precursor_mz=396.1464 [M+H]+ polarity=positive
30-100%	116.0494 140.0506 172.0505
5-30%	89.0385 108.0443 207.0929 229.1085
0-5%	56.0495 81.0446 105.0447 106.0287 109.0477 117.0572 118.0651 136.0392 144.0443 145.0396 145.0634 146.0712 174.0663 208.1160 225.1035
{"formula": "C20H18FN5O3", "groups": "amide, methoxy, benzene ring, pyridine, pyrazole, aryl fluoride", "smiles": "COc1ccc(C2=NOC(CNC(=O)c3cn[nH]c3-c3ccncc3)C2)cc1F", "instrument": "Orbitrap ID-X", "collision_energy": "NCE 60%"}
